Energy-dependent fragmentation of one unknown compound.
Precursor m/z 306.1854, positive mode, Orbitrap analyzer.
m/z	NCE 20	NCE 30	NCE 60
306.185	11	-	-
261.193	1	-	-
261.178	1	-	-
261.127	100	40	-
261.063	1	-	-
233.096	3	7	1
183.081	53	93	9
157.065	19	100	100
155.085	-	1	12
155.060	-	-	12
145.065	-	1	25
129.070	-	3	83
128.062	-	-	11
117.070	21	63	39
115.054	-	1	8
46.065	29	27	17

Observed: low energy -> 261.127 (C19H17O+) base peak; high energy -> 157.065 (C11H9O+) base peak.
adduct	[M+H]+
fragments	261.127 C19H17O+, 183.081 C13H11O+, 157.065 C11H9O+, 155.085 C12H11+, 145.065 C10H9O+, 129.070 C10H9+, 128.062 C10H8+, 117.070 C9H9+
formula	C21H23NO
class	Benzenoids > Naphthalenes
smiles	CN(C)C(CCOc1cccc2ccccc12)c1ccccc1
name	Dapoxetine
